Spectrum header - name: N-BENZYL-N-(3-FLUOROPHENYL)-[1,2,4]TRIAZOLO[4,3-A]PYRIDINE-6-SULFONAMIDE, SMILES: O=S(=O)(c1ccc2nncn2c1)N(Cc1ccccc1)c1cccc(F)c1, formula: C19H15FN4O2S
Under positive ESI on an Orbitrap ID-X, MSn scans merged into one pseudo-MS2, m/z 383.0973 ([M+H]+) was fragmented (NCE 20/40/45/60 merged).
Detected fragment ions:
- over 30%: 383.0968 119.0477 227.0728 173.0510
- 5 to 30%: 200.0869 292.0427 201.0948 91.0541 200.0618 92.0368 78.0337 124.0556 228.0806 122.0399 118.0398 151.0375 51.0229
- up to 5%: 291.0348 113.0396 185.0635
